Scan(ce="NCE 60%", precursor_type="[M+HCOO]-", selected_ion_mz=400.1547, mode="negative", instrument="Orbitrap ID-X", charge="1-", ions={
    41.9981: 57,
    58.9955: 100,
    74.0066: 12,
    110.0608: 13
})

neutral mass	355.1566
formula	C16H25N3O4S
fragments	110.0608 C6H8NO-; 74.0066 C2H4NS-; 58.9955 C2H3S-; 41.9981 CNO-
diagnostic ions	41.9981 = cyanate
groups	carboxylic acid; amide; urea; thioether; piperidine; pyrrolidine
smiles	O=C(NC1CSC(C(=O)O)C1)C1CCN(C(=O)N2CCCC2)CC1
name	rac-(2R,4R)-4-[1-(pyrrolidine-1-carbonyl)piperidine-4-amido]thiolane-2-carboxylic acid
